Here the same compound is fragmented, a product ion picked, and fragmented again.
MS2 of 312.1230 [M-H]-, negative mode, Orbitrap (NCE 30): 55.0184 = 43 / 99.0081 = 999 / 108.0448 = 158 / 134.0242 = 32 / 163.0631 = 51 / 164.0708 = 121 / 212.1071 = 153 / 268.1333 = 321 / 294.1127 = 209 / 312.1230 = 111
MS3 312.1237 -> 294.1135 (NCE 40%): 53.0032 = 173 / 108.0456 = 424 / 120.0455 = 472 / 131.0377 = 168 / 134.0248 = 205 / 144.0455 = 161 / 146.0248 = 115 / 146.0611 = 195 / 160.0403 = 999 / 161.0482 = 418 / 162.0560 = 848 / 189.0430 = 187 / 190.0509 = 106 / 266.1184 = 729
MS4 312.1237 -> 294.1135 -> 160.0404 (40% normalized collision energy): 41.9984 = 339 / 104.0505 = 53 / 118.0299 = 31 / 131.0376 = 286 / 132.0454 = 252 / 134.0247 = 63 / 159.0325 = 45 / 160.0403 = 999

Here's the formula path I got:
C18H18NO4- -(H2O)-> C18H16NO3- -(C9H10O)-> C9H6NO2-
FORMULA	C18H19NO4
SMILES	O=C(O)CCC(=O)Nc1cccc(OCCc2ccccc2)c1
